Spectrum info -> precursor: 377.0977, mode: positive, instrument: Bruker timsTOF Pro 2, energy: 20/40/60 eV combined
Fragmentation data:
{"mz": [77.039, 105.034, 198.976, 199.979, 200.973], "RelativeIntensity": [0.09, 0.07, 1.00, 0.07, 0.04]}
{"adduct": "[M+H]+", "formula": "C17H21BrN4O", "smiles": "COc1ccc(CNC2CCN(c3ncccn3)CC2)cc1Br", "name": "N-[(3-bromo-4-methoxyphenyl)methyl]-1-(pyrimidin-2-yl)piperidin-4-amine"}
